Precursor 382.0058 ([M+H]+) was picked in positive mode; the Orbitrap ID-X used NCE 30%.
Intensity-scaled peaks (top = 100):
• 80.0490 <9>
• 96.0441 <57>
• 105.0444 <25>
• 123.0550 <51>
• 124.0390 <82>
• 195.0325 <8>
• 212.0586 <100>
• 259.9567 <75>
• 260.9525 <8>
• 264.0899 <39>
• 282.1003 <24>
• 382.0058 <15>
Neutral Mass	380.9974
Precursor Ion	C14H13IN3O2+
Fragments	259.9567 C8H7INO+; 123.0550 C6H7N2O+; 105.0444 C6H5N2+
Formula	C14H12IN3O2
Groups	amide; methoxy; benzene ring; pyridine
Smiles	c1(C=NNC(=O)c2ccccn2)ccc(OC)c(I)c1
